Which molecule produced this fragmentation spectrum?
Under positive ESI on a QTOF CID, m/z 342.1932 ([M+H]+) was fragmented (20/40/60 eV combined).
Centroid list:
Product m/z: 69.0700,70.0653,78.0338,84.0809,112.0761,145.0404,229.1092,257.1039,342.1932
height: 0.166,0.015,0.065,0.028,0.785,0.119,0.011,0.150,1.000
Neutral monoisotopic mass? 341.1852. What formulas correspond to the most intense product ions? 257.1039 C13H13N4O2+; 145.0404 C8H5N2O+; 112.0761 C6H10NO+; 78.0338 C5H4N+; 69.0700 C5H9+. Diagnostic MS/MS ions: 84.0809 = tetrahydropyridinium (piperidine type). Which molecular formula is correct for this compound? C18H23N5O2. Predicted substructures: aniline nitrogen; urea; pyridine; piperidine; piperazine; pyrimidine. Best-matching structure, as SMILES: c12ccccn1c(=O)cc(N1CCN(C(=O)N3CCCCC3)CC1)n2.
